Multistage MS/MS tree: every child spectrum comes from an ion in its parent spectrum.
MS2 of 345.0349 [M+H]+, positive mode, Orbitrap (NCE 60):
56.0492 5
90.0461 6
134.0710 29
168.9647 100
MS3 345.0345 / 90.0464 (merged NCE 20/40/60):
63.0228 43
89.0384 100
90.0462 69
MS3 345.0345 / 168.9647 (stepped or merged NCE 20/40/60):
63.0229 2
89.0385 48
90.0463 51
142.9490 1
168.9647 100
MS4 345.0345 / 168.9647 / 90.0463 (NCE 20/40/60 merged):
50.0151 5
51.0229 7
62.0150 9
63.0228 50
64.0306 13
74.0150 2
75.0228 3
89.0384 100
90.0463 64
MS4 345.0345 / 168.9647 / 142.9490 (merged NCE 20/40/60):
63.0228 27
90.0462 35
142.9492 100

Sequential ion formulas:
C15H14BrN4O+, minus C8H8BrN4O gives C7H6+
C15H14BrN4O+, minus C8H8N4O gives C7H6Br+, minus Br gives C7H6+
C15H14BrN4O+, minus C8H8N4O gives C7H6Br+, minus C2H2 gives C5H4Br+
Formula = C15H13BrN4O
Smiles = Cc1cn2nc(C(=O)NCc3ccc(Br)cc3)ccc2n1
